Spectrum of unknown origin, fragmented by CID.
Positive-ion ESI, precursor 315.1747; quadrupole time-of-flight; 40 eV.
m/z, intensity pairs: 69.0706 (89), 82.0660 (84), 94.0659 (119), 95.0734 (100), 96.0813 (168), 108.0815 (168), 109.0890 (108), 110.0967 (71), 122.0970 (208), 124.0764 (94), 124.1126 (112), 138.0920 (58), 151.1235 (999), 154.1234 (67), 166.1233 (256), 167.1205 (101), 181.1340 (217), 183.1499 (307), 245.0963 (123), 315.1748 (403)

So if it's [M+H]+, the molecule itself is 315.1747 - 1.0073 = 314.1674 Da.
Mass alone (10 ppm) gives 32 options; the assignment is C15H26N2O3S, error +3.2 ppm, RDBE 4.
Consistent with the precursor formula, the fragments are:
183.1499 C10H19N2O+, loss of C5H8O2S
181.1340 C10H17N2O+, loss of C5H10O2S
166.1233 C10H16NO+, loss of C5H11NO2S
151.1235 C9H15N2+, loss of C6H12O3S
122.0970 C8H12N+, loss of C7H15NO3S
108.0815 C7H10N+, loss of C8H17NO3S
96.0813 C6H10N+, loss of C9H17NO3S
Substructures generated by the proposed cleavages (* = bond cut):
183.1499 *N1CC2(CCNCC2)C2COCC21
181.1340 *N1CC2(CCNCC2)C2COCC21
166.1233 *CC1(C2COCC2*)CCNCC1
96.0813 *CC1(*)CCNCC1
The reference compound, O=S(=O)(CCC1CC1)N1CC2(CCNCC2)C2COCC21, has the formula C15H26N2O3S.
